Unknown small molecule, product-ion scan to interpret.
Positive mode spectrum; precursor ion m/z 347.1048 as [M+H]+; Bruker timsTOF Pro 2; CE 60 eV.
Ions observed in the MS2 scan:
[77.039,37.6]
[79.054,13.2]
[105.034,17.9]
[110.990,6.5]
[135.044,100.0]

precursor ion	C17H19N2O4S+
diagnostic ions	135.044 = methylenedioxybenzyl or methoxybenzoyl, 77.039 = phenyl
formula	C17H18N2O4S
smiles	CN(Cc1ccc2c(c1)OCO2)C(=O)CCNC(=O)c1cccs1
